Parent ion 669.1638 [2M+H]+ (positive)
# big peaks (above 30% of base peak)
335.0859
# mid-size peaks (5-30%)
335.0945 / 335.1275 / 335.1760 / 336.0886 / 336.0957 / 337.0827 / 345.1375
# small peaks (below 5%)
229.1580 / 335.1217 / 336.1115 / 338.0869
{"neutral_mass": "334.0787", "formula": "C16H15FN2O3S", "fragments": "335.0859 C16H16FN2O3S+", "instrument": "Bruker timsTOF Pro 2", "collision_energy": "40 eV", "ccs": "241.0"}
